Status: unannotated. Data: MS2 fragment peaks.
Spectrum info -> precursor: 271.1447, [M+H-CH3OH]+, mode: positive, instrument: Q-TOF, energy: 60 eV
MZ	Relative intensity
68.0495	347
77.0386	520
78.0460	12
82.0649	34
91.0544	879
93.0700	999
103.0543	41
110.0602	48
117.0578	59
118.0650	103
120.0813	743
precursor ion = C16H19N2O2+
fragments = 120.0813 C8H10N+, 93.0700 C7H9+, 91.0544 C7H7+
diagnostic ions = 91.0544 = benzyl/tropylium; 77.0386 = phenyl
formula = C17H22N2O3
name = 3-(3,5-dimethyl-1,2-oxazol-4-yl)-N-{[2-(methoxymethyl)phenyl]methyl}propanamide
smiles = COCc1ccccc1CNC(=O)CCc1c(C)noc1C
